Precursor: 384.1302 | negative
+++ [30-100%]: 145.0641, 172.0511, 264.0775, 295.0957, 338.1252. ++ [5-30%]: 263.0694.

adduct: [M+HCOO]-
candidate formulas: C10H22FN7OS2 (+2.6 ppm), C17H17N5O3 (-3.4 ppm), C11H21F4NO6 (+4.4 ppm); 25 CHNOPSFCl formulas within 5 ppm
formula: C17H17N5O3
rdbe: 12
smiles: COc1cccc(C(=O)Nc2ccc(C)c(-n3cnnn3)c2)c1OC
instrument: Orbitrap ID-X
collision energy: 30% (normalized)
